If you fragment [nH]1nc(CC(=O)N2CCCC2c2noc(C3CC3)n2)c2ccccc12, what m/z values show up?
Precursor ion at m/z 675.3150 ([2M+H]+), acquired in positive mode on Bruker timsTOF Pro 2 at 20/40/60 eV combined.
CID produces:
strong (>30%): 338.1618 [C18H20N5O2+]
medium (5-30%): 70.0660 [C4H8N+] 180.1138 [C9H14N3O+] 228.1140 [C13H14N3O+]
weak (<5%): 131.0609 [C8H7N2+] 159.0559 [C9H7N2O+]
Collision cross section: 247.7
